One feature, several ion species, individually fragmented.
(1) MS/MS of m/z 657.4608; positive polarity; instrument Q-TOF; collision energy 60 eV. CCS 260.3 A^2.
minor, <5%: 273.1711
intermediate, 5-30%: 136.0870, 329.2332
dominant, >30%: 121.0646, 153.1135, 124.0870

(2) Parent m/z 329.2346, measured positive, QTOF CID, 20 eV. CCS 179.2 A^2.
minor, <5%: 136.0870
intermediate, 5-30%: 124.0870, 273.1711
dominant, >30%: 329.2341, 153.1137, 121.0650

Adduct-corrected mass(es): 328.2268 from 657.4608 as [2M+H]+; 328.2273 from 329.2346 as [M+H]+.
formula	C19H28N4O
fragments	from the [M+H]+ precursor, 273.1711 C15H21N4O+; 153.1137 C7H13N4+; 136.0870 C7H10N3+; 124.0870 C6H10N3+; 121.0650 C8H9O+
smiles	n1nc(CNC(C)c2ccc(OC(C)(C)C)cc2)n2c1CCCC2
